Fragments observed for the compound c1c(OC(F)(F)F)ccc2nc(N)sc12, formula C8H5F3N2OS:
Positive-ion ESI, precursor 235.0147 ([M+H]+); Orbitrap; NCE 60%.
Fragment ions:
(122.006,26) [C6H4NS+] (127.001,20) (138.024,100) [C6H6N2S+] (150.024,36) [C7H6N2S+] (164.032,41) (166.019,80) [C7H6N2OS+] (208.004,22) (235.014,27) [C8H6F3N2OS+]
